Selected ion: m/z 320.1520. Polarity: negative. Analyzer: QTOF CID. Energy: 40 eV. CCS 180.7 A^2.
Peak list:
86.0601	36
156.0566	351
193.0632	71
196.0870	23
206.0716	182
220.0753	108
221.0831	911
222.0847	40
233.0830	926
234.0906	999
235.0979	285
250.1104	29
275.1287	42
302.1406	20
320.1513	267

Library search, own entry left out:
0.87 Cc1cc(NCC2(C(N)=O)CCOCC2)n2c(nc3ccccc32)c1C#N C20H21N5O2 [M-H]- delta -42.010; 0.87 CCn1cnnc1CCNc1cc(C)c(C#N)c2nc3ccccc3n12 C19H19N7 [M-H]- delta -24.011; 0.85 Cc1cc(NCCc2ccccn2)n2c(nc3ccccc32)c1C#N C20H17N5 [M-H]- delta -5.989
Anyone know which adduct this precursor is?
[M-H]-
Molecular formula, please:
C18H19N5O
Can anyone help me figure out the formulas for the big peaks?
275.1287 C17H15N4-, 235.0979 C14H11N4-, 233.0830 C14H9N4-, 221.0831 C13H9N4-, 206.0716 C13H8N3-
Which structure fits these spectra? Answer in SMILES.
Cc1cc(NCC(C)(C)C(N)=O)n2c(nc3ccccc32)c1C#N
